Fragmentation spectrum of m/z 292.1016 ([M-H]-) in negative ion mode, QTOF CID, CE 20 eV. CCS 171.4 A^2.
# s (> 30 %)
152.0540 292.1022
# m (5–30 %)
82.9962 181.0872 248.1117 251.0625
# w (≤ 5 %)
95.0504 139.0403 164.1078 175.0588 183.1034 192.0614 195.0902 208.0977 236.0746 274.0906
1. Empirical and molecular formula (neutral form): C15H19NO3S
2. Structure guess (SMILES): C=CCN(Cc1cccs1)C(=O)C1CCC(C(=O)O)C1
